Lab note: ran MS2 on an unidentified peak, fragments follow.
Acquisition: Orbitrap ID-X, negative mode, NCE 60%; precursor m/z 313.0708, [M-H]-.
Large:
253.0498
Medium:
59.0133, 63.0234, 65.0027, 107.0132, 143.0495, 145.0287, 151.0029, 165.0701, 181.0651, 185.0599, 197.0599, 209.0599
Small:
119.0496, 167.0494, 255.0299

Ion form [M-H]-; neutral M computed as 313.0708 + 1.0073 = 314.0781.
We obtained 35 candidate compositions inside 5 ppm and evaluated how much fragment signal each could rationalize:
C11H15N4O5P +0.2 ppm, 98%
C10H11FN6O5 +1.8 ppm, 98%
C17H14O6 -3.1 ppm, 98%
C8H16FN4O6P -3.4 ppm, 98%
Equal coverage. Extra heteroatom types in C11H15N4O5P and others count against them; C17H14O6 stands (-3.1 ppm, RDBE 11).
Breaking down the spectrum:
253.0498 C15H9O4-, loss of acetic acid (C2H4O2)
209.0599 C14H9O2-, loss of C3H4O4
197.0599 C13H9O2-, loss of C4H4O4
143.0495 C10H7O-, loss of C7H6O5
63.0234 C5H3-, loss of C12H10O6
Predicted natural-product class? Shikimates and Phenylpropanoids > Flavonoids > Dihydroflavonols
Final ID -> CC(=O)OC1C(=O)c2c(O)cc(O)cc2OC1c1ccccc1 | C17H14O6
